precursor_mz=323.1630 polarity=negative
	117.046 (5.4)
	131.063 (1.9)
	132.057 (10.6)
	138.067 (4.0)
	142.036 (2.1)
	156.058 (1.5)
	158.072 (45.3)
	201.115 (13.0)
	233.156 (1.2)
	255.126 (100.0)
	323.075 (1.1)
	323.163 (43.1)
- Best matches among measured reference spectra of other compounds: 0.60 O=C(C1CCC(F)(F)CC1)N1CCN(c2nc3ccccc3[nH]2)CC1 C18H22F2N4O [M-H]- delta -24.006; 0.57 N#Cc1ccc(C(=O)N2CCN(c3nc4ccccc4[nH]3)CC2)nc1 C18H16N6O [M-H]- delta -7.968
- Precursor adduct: [M-H]-
- Formula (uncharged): C17H20N6O
- Ion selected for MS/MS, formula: C17H19N6O-
- double_bond_equivalents: 11
- 2D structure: C1CN(c2nc3ccccc3[nH]2)CCN1C(=O)CCn1cccn1
- Instrument: Bruker timsTOF Pro 2
- Which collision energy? 20/40/60 eV combined
- Collision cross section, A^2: 192.2
